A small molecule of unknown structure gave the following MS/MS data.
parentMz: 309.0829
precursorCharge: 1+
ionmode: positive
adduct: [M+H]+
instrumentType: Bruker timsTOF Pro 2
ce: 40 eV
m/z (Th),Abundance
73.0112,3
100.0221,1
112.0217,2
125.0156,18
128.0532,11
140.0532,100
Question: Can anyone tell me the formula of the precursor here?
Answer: C15H18ClN2OS+
Question: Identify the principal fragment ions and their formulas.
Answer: 140.0532 C7H10NS+; 128.0532 C6H10NS+; 125.0156 C7H6Cl+
Question: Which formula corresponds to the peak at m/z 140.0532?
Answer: C7H10NS+
Question: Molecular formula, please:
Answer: C15H17ClN2OS
Question: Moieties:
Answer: amide; benzene ring; thiazole; aryl chloride
Question: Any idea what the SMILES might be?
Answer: O=C(Cc1ccccc1Cl)NCC(C)c1nc(C)cs1
